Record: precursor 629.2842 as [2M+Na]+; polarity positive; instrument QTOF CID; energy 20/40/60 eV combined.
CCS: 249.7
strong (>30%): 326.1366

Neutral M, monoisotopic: 303.1471
Suggest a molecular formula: C17H21NO4
Identify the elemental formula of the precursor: C34H42N2NaO8+
